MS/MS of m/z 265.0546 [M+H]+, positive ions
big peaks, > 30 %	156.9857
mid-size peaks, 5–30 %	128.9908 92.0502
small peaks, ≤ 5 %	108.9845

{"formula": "C13H10ClFN2O", "fragments": "156.9857 C7H3ClFO+, 128.9908 C6H3ClF+, 108.9845 C6H2Cl+", "groups": "amide; benzene ring; pyridine; aryl fluoride; aryl chloride", "smiles": "O=C(NCc1ccccn1)c1ccc(Cl)cc1F", "name": "4-chloro-2-fluoro-N-[(pyridin-2-yl)methyl]benzamide", "instrument": "Bruker timsTOF Pro 2", "collision_energy": "40 eV", "ccs": "155.2"}
